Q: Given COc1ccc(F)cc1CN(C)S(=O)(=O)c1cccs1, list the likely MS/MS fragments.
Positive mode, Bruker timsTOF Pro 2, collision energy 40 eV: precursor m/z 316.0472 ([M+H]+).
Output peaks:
109.0451 (100%), 139.0568 (46%), 97.0112 (6%), 111.0625 (4%), 205.0136 (3%)
CCS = 159.7
